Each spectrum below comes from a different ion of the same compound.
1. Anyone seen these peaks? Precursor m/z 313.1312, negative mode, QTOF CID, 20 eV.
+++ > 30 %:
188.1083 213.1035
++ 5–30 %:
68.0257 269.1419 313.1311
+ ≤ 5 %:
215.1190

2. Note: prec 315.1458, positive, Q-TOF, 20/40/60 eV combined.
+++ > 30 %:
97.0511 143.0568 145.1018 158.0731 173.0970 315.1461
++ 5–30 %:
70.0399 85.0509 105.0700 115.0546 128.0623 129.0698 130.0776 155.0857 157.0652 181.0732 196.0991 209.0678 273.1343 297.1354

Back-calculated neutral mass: 314.1385 from 313.1312 as [M-H]-; 314.1385 from 315.1458 as [M+H]+.
Formula	C16H18N4O3
Fragments	from the [M+H]+ precursor, 297.1354 C16H17N4O2+; 173.0970 C12H13O+; 145.1018 C11H13+; 143.0568 C4H7N4O2+; 97.0511 C3H5N4+
Smiles	Cc1ccc(C2CC2C(=O)Nc2ncn(CC(=O)O)n2)cc1C
